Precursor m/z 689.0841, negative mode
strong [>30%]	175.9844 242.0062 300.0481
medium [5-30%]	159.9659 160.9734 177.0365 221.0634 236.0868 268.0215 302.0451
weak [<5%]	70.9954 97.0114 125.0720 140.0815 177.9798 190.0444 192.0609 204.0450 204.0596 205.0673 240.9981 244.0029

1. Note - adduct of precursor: [2M-H]-
2. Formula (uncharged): C12H15N3O5S2
3. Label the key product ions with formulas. 300.0481 C11H14N3O3S2-; 242.0062 C8H8N3O2S2-; 175.9844 C5H6NO2S2-; 160.9734 C5H5O2S2-
4. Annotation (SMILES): COCCn1ccc(NS(=O)(=O)c2cc(C)c(C(=O)O)s2)n1
5. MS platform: Bruker timsTOF Pro 2
6. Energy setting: 60 eV
7. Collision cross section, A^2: 237.2
